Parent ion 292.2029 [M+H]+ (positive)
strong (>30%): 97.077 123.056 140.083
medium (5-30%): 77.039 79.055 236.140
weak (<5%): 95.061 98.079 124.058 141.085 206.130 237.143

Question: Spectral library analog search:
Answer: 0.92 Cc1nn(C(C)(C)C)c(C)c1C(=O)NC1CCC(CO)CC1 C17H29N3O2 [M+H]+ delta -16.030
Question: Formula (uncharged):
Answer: C16H25N3O2
Question: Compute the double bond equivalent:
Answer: 6
Question: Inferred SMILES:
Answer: Cc1nn(C(C)(C)C)c(C)c1C(=O)NC1C=CC(CO)C1
Question: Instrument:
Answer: Bruker timsTOF Pro 2
Question: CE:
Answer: 40 eV
Question: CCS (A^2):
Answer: 175.9
